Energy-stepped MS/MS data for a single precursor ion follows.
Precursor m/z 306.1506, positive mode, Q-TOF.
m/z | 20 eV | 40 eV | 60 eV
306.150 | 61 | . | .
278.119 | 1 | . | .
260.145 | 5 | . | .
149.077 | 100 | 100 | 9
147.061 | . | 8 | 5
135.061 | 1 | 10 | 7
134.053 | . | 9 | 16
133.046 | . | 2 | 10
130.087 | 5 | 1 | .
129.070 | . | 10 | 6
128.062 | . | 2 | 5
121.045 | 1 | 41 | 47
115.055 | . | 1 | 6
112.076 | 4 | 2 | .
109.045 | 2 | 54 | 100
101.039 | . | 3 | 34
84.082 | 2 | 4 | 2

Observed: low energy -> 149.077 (C10H10F+) base peak; high energy -> 109.045 (C7H6F+) base peak.
{"adduct": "[M+H]+", "fragments": "149.077 C10H10F+; 135.061 C9H8F+; 134.053 C9H7F+; 133.046 C9H6F+; 121.045 C8H6F+; 109.045 C7H6F+", "formula": "C17H20FNO3", "name": "1-[1-(3-fluorophenyl)cyclobutanecarbonyl]-3-methylpyrrolidine-3-carboxylic acid", "smiles": "CC1(C(=O)O)CCN(C(=O)C2(c3cccc(F)c3)CCC2)C1"}
